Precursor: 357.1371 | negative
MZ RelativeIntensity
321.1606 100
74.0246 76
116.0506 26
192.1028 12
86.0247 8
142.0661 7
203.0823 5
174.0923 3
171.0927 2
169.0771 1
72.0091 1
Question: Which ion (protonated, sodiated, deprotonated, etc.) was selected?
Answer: [M+Cl]-
Question: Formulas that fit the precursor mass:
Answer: C12H26N4O4S (+0.7 ppm), C20H22N2O2 (-1.3 ppm), C15H25F3N2S (-4.2 ppm), C14H28Cl2N4 (-4.4 ppm), C17H23FN2O3 (-4.9 ppm); 15 CHNOPSFCl formulas within 5 ppm
Question: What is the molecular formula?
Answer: C20H22N2O2
Question: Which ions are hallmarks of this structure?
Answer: 74.0246 = glycinate
Question: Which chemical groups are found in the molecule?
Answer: carboxylic acid, secondary amine, benzene ring, indole
Question: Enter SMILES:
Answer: CC(CNC(Cc1c[nH]c2ccccc12)C(=O)O)c1ccccc1
Question: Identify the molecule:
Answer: N-(2-phenylpropyl)tryptophan
Question: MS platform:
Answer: Orbitrap ID-X, MSn scans merged into one pseudo-MS2
Question: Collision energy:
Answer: stepped or merged NCE 15/20/40/60
